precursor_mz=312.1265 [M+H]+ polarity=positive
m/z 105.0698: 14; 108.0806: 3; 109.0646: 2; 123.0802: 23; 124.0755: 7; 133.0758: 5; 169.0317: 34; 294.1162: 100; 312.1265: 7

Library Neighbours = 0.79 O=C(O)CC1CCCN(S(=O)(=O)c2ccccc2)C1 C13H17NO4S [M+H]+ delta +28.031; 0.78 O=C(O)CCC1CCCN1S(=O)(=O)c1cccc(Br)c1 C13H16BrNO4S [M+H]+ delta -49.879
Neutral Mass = 311.1191
Candidate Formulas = C15H21NO4S (+0.3 ppm), C18H18ClN3 (+1.0 ppm), C15H19ClFN3O (-2.7 ppm), C16H17N5S (-4.0 ppm), C10H16F3N5O3 (-4.2 ppm); 19 CHNOPSFCl formulas within 5 ppm
Formula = C15H21NO4S
Fragments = 294.1162 C15H20NO3S+, 169.0317 C8H9O2S+, 105.0698 C8H9+
Smiles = Cc1ccc(C)c(S(=O)(=O)N2CCCC2CCC(=O)O)c1
Instrument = Orbitrap ID-X
Collision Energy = 15% (normalized)
